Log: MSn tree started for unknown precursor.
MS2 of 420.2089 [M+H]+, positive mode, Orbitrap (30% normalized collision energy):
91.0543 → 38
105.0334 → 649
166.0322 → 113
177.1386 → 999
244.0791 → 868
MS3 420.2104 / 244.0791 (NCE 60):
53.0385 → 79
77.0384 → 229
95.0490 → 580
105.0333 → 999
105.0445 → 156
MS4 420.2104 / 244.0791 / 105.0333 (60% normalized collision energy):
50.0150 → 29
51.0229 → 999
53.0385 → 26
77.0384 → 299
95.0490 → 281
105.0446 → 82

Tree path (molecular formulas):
C25H30N3OS+, minus C11H16N2 gives C14H14NOS+, minus C7H9NS gives C7H5O+
What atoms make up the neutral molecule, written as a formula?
C25H29N3OS
Translate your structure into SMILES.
CCc1cc(CN2CCN(Cc3ccccc3)CC2)c(NC(=O)c2ccccc2)s1
What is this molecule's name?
N-{3-[(4-benzylpiperazin-1-yl)methyl]-5-ethylthiophen-2-yl}benzamide
